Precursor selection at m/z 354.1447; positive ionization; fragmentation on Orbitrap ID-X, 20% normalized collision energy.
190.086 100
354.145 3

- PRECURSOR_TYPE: [M+H]+
- What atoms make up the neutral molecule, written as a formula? C19H19N3O4
- Annotated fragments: 190.086 C11H12NO2+
- Report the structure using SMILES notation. COc1cccc(N2CC(NC(=O)c3cccc(C(N)=O)c3)CC2=O)c1
